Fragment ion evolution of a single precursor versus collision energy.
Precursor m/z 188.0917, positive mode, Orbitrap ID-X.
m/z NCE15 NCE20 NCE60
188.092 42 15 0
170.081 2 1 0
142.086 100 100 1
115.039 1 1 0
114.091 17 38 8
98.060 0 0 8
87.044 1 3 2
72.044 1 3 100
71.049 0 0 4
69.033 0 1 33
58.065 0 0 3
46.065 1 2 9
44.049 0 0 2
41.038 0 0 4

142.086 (C7H12NO2+) dominates at low energy and 72.044 (C3H6NO+) at high energy.
Note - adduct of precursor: [M+H]+. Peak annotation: 142.086 C7H12NO2+; 114.091 C6H12NO+; 72.044 C3H6NO+; 69.033 C4H5O+. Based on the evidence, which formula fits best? C8H13NO4. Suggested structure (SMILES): CN(C)C(=O)C1CCC(C(=O)O)O1.
